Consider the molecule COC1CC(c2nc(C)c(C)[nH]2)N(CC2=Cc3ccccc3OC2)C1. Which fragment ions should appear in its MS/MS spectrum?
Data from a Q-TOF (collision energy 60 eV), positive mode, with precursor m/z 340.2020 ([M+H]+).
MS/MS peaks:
**dominant** 91.055 115.055 117.070 145.065
**intermediate** 97.076 127.055
**minor** 144.057
Ion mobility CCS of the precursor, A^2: 177.8
